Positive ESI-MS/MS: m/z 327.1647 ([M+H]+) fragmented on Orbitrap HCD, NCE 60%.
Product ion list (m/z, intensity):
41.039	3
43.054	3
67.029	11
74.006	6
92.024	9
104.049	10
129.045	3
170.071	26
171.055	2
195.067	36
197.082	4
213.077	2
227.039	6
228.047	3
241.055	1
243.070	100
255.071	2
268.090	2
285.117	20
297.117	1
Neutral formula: C18H22N4S. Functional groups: nitrile; thioether; benzene ring; pyrimidine. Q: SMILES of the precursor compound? CCCN(CCC)c1nc(SC)nc(-c2ccccc2)c1C#N.
